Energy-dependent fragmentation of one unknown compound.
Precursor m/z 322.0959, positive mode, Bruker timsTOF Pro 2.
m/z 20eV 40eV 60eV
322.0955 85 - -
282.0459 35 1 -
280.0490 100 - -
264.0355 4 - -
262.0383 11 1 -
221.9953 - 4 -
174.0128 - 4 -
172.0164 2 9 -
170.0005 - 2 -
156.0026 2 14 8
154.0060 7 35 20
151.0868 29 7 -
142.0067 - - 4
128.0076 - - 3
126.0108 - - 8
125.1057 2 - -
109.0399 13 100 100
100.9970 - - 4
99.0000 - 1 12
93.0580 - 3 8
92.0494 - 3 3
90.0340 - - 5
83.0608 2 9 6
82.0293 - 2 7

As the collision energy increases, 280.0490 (C12H11ClN3O3+) gives way to 109.0399 (C5H5N2O+) as the dominant ion.
adduct	[M+H]+
formula	C15H16ClN3O3
smiles	Cc1c(C(=O)Nc2ccc(C(=O)O)c(Cl)c2)cnn1C(C)C
name	2-chloro-4-[5-methyl-1-(propan-2-yl)-1H-pyrazole-4-amido]benzoic acid
